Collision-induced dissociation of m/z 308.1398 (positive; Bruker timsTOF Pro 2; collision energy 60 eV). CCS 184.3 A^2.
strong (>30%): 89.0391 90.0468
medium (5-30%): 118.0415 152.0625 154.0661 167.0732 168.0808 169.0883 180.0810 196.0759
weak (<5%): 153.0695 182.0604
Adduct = [M+H]+
Neutral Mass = 307.1321
Formula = C18H17N3O2
Rdbe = 12
Groups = amide, methoxy, benzene ring, imidazole
Smiles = c1ccc(OC)cc1NC(=O)c1ccc(Cn2ccnc2)cc1
